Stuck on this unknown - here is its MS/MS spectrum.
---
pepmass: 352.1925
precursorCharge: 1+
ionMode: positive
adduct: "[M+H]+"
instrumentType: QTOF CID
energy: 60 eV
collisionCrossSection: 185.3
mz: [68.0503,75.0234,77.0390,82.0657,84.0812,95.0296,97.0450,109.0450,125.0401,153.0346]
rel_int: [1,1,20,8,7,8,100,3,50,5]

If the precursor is [M+H]+, then M = 352.1925 - 1.0073 = 351.1852 Da.
35 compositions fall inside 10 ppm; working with C19H26FNO4 (+1.8 ppm; RDBE 7).
Key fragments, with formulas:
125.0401 C7H6FO+, loss of C12H21NO3
97.0450 C6H6F+, loss of C13H21NO4
95.0296 C6H4F+, loss of C13H23NO4
82.0657 C5H8N+, loss of C14H19FO4
77.0390 C6H5+, loss of C13H22FNO4; phenyl
Cleavage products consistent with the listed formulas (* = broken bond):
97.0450 *c1ccc(F)cc1
95.0296 *c1ccc(F)cc1
82.0657 *C1CCN(*)CC1
77.0390 *c1ccc(*)cc1
The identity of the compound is O=C(O)C(c1ccc(F)cc1)N1CCC(OCC2CCCCO2)CC1, formula C19H26FNO4.
